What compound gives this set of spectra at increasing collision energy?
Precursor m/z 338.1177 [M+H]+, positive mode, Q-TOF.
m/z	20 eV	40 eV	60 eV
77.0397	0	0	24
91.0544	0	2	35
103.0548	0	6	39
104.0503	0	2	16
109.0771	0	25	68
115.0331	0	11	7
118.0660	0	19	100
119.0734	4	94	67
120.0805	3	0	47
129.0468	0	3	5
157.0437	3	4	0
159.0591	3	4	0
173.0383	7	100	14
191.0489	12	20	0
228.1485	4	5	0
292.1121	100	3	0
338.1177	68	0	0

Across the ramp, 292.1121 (C14H18N3O2S+) is the base peak at the low end and 118.0660 (C8H8N+) at the high end.
- Main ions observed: 292.1121 C14H18N3O2S+; 120.0805 C8H10N+; 119.0734 C8H9N+; 118.0660 C8H8N+; 115.0331 C4H7N2S+; 109.0771 C6H9N2+; 103.0548 C8H7+; 91.0544 C7H7+
- Determine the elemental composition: C15H19N3O4S
- Canonical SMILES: CCn1cc(S(=O)(=O)NC(Cc2ccccc2)C(=O)O)nc1C
